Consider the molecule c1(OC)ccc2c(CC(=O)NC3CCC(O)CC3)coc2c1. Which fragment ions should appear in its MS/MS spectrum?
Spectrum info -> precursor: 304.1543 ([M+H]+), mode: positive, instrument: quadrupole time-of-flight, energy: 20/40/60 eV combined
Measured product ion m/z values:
DOMINANT, >30%: [135.0812 / 161.0605 / 163.0759 / 206.0815 / 304.1548]
INTERMEDIATE, 5-30%: [79.0552 / 81.0709 / 105.0708]
Collision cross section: 175.8
